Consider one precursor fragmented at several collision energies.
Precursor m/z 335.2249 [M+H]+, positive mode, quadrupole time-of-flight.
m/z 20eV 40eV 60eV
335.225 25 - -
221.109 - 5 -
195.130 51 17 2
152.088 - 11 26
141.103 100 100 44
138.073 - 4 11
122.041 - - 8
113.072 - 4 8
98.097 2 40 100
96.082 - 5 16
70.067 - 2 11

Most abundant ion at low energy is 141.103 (C7H13N2O+); at high energy it is 98.097 (C6H12N+).
fragments: 195.130 C11H16FN2+; 152.088 C9H11FN+; 141.103 C7H13N2O+; 138.073 C8H9FN+; 98.097 C6H12N+; 96.082 C6H10N+; 70.067 C4H8N+
formula: C18H27FN4O
smiles: CC1CN(c2ccccc2F)CCN1C(=O)NC1CCN(C)CC1
